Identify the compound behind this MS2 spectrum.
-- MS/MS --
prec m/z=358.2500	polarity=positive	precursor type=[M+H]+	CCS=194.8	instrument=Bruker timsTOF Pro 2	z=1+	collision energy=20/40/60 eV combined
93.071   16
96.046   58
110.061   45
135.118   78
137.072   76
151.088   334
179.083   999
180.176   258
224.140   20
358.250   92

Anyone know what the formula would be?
C21H31N3O2
Name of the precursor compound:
N-(adamantan-2-yl)-3-(2,4-dimethyl-6-oxo-1,6-dihydropyrimidin-5-yl)-N-ethylpropanamide
Give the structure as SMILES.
CCN(C(=O)CCc1c(C)nc(C)[nH]c1=O)C1C2CC3CC(C2)CC1C3
